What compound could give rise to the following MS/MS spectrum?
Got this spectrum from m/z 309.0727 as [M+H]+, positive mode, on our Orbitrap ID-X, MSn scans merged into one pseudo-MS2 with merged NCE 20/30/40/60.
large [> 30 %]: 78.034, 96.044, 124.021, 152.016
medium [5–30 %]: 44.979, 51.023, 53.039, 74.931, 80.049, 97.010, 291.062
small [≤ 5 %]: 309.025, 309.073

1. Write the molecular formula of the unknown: C14H16N2O2S2
2. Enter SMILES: CSc1ncccc1C(=O)NCC(C)(O)c1cccs1
